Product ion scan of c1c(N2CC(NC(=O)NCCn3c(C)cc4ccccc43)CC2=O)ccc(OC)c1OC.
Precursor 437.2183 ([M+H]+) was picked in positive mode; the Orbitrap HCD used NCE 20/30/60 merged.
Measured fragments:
87.055 25 C3H7N2O+
128.107 5
132.080 7 C9H10N+
138.067 5
147.068 4 C9H9NO+
152.070 5 C8H10NO2+
158.096 8 C11H12N+
160.075 7 C10H10NO+
161.083 7
175.123 11 C11H15N2+
178.086 4 C10H12NO2+
189.078 10
192.102 14 C11H14NO2+
201.102 10 C12H13N2O+
218.129 17 C12H16N3O+
220.097 100 C12H14NO3+
237.123 14 C12H17N2O3+
437.218 28 C24H29N4O4+
